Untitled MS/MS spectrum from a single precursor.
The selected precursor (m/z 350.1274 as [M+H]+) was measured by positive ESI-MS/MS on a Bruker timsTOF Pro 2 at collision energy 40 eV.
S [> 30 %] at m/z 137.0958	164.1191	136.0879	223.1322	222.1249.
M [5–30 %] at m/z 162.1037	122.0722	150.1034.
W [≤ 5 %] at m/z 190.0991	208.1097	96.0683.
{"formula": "C17H20ClN3O3", "smiles": "COC(=O)C1CCc2nnc(C(C)Oc3cccc(Cl)c3)n2CC1"}
